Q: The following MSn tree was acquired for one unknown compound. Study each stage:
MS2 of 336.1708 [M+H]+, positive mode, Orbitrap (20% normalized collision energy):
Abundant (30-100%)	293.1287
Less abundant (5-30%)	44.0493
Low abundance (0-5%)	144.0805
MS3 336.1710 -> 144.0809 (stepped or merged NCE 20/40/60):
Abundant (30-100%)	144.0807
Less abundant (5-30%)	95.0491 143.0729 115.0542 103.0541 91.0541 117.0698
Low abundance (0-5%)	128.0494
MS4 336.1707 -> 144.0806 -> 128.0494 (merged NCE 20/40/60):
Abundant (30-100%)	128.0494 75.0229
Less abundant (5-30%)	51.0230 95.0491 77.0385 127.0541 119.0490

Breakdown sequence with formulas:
C20H22N3O2+ -(C10H12N2O2)-> C10H10N+ -(CH4)-> C9H6N+
- Molecular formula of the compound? C20H21N3O2
- SMILES: CN1CCc2c(c3ccccc3n2Cc2ccc(C(=O)NO)cc2)C1
- What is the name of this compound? Tubastatin A
